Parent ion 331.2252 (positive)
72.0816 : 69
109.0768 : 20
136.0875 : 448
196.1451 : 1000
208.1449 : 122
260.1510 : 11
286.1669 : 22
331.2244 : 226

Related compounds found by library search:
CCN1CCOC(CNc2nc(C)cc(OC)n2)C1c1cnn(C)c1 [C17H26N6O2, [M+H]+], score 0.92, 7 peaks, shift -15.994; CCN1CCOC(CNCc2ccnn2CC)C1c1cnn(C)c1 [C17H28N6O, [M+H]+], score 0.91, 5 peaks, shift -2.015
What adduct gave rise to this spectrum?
[M+H]+
Suggest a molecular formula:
C17H26N6O
Assign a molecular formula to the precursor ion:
C17H27N6O+
Formula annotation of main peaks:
208.1449 C11H18N3O+, 196.1451 C10H18N3O+, 136.0875 C7H10N3+, 72.0816 C4H10N+
Give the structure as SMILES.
CCN1CCOC(CNc2ncc(C)c(C)n2)C1c1cnn(C)c1
Instrument:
Bruker timsTOF Pro 2
Energy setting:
20 eV
Collision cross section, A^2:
181.7
